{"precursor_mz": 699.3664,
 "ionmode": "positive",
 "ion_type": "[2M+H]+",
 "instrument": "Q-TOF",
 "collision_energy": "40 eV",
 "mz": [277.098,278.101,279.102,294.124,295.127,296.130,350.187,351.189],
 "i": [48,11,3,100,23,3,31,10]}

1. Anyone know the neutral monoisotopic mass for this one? 349.1790
2. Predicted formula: C21H23N3O2
3. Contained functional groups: amide, benzene ring, indole
4. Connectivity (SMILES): C(=O)(NCc1cccc(C(=O)NC(C)(C)C)c1)c1ccc2[nH]ccc2c1
